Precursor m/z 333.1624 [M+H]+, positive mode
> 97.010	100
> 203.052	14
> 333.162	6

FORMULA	C18H24N2O2S
RDBE	8
GROUPS	secondary amine, tertiary amine, benzene ring, morpholine, thiophene
SMILES	C1COCCN1CCNCc1ccc(OCc2cccs2)cc1
INSTRUMENT	Orbitrap ID-X
COLLISION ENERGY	NCE 20%
